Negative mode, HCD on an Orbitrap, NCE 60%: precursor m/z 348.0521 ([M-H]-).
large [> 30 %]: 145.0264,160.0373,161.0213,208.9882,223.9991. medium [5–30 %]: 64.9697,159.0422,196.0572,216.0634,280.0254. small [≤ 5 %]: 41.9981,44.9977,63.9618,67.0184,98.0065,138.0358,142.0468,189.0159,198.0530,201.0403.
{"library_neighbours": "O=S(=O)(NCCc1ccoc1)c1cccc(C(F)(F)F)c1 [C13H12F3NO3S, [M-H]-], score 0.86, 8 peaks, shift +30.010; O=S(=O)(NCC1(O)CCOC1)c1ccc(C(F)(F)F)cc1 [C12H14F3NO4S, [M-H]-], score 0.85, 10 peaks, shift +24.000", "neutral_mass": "349.0596", "candidate_formulas": "C14H14F3NO4S (-0.5 ppm), C20H7N5O2 (-1.7 ppm), C10H21FNO5PS2 (+3.1 ppm), C15H15F4NS2 (+3.4 ppm); 51 CHNOPSFCl formulas within 5 ppm", "formula": "C14H14F3NO4S", "precursor_ion": "C14H13F3NO4S-", "rdbe": "7", "smiles": "CC(O)(CNS(=O)(=O)c1ccc(C(F)(F)F)cc1)c1ccco1"}
